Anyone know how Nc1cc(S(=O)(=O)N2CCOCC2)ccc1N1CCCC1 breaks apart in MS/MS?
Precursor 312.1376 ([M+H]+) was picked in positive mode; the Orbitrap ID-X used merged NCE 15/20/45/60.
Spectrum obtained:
- High [>30%]: 312.1373
- Mid [5-30%]: 118.0524; 119.0602; 161.1072; 162.1150; 177.1022
- Low [<5%]: 160.0995; 194.1049
